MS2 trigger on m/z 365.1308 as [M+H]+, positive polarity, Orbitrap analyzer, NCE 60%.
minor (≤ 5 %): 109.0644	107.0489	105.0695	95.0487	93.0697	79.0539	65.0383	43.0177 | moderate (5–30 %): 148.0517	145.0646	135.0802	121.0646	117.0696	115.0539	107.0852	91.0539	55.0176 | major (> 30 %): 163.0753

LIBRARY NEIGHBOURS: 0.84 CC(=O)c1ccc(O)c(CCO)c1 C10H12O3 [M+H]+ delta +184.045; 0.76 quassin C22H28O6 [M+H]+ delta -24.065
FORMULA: C18H18F2N2O4
FRAGMENTS: 163.0753 C10H11O2+; 121.0646 C8H9O+; 91.0539 C7H7+
